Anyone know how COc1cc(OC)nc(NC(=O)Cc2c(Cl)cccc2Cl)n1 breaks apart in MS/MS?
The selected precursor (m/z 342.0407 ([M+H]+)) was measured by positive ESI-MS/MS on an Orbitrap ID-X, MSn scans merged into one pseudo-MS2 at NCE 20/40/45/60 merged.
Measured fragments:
43.0291 3
57.0447 19
58.0287 2
68.0130 13
82.0287 8
89.0385 7
100.0393 36
112.0506 3
122.9996 5
124.0506 9
140.0455 4
141.0534 4
156.0768 100
157.0609 7
158.9764 25
342.0405 36
